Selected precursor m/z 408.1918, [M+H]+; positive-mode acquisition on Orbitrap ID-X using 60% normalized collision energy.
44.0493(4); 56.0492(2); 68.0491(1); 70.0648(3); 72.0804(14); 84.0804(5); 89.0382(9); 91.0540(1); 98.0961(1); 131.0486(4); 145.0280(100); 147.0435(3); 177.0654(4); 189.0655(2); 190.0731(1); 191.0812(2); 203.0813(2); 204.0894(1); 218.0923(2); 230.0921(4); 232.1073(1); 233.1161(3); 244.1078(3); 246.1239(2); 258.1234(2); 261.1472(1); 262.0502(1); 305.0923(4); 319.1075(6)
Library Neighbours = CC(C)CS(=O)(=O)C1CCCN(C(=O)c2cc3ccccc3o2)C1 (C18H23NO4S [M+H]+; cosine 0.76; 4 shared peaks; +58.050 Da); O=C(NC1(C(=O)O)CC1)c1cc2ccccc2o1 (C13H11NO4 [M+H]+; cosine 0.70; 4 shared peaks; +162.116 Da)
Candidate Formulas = C23H25N3O4 (0.0 ppm), C16H31ClN5O3P (-1.9 ppm), C20H32ClF2NOS (-3.9 ppm), C22H30ClNO4 (-4.5 ppm); 52 CHNOPSFCl formulas within 5 ppm
Formula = C23H25N3O4
Fragments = 319.1075 C19H15N2O3+, 145.0280 C9H5O2+, 89.0382 C7H5+, 84.0804 C5H10N+, 72.0804 C4H10N+
Smiles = CCN1CCN(c2ccc(C(=O)OC)cc2NC(=O)c2cc3ccccc3o2)CC1
Name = methyl 3-[(1-benzofuran-2-ylcarbonyl)amino]-4-(4-ethylpiperazin-1-yl)benzoate
